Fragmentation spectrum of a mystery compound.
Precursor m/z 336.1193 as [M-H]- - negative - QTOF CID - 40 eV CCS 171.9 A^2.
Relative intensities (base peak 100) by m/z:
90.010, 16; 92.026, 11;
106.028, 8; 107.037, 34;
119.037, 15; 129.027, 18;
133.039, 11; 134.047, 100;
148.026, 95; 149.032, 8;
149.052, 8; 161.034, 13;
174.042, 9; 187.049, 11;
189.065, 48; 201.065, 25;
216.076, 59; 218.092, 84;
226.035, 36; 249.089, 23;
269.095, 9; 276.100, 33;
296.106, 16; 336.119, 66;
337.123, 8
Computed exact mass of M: 337.1263. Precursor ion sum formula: C14H13F3N7-. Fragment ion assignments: 218.092 C9H11F3N3-, 148.026 C5H3F3N2-, 134.047 C5H4N5-. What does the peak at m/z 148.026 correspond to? C5H3F3N2-. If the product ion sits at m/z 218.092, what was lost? C5H2N4. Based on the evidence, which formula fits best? C14H14F3N7. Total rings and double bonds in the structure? 10. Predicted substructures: aniline nitrogen; piperidine; imidazole; trifluoromethyl. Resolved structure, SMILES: FC(F)(F)c1cnc(C2CCCN(c3cncc4nncn34)C2)[nH]1.
